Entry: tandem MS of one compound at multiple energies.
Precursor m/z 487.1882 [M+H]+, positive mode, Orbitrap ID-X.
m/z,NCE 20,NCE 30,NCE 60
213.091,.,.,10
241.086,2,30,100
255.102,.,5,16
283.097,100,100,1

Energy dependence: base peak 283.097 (C17H15O4+) at low CE -> 241.086 (C15H13O3+) at high CE.
formula	C28H26N2O6
smiles	Cc1oc2cc3oc(=O)c(CCC(=O)NC(Cc4c[nH]c5ccccc45)C(=O)O)c(C)c3cc2c1C
name	EiM07-28450
